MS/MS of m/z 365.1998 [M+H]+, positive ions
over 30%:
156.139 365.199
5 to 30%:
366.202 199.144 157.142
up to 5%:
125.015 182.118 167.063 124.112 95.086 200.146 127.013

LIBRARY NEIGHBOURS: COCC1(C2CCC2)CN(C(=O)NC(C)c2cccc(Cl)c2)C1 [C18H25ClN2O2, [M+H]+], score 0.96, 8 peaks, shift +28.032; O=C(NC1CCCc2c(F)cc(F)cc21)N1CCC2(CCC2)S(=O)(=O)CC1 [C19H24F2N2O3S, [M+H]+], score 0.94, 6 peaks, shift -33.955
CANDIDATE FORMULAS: C20H29ClN2O2 (+2.1 ppm), C11H25FN10OS (+2.1 ppm), C10H27ClF2N8O2 (+3.2 ppm), C26H24N2 (-3.9 ppm), C15H29FN4O3S (-5.3 ppm); 47 CHNOPSFCl formulas within 10 ppm
FORMULA: C20H29ClN2O2
PRECURSOR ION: C20H30ClN2O2+
SMILES: COCC1(C2CCC2)CN(C(=O)NC(c2ccccc2Cl)C(C)C)C1
NAME: N-[1-(2-chlorophenyl)-2-methylpropyl]-3-cyclobutyl-3-(methoxymethyl)azetidine-1-carboxamide
INSTRUMENT: Bruker timsTOF Pro 2
COLLISION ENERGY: 20 eV
CCS: 188.8
